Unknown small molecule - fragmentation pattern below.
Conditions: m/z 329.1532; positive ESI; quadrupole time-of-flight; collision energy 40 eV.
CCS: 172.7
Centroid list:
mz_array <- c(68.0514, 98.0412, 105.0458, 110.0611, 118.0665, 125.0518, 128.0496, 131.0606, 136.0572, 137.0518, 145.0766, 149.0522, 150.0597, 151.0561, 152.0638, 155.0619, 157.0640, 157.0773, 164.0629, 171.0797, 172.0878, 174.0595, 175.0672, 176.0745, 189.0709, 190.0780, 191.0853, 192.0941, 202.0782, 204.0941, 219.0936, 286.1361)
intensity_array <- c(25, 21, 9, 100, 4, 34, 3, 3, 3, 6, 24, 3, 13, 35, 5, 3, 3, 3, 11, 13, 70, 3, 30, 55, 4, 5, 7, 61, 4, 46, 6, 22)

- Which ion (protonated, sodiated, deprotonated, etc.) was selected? [M+H]+
- Neutral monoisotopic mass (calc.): 328.1448
- Give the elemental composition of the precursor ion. C16H18FN6O+
- Key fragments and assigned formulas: 219.0936 C12H12FN2O+, 176.0745 C10H9FN2+, 175.0672 C10H8FN2+, 174.0595 C10H7FN2+, 110.0611 C6H8NO+, 68.0514 C4H6N+
- Formula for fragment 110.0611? C6H8NO+
- Which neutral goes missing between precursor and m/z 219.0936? C4H6N4
- Formula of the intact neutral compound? C16H17FN6O
- Count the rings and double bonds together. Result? 11
- Functional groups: aniline nitrogen; benzene ring; aryl fluoride
- What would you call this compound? 3-(5-cyclopropyl-1H-1,2,3,4-tetrazol-1-yl)-N-[(3,5-dimethyl-1,2-oxazol-4-yl)methyl]-4-fluoroaniline
- Translate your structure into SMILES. Cc1noc(C)c1CNc1ccc(F)c(-n2nnnc2C2CC2)c1
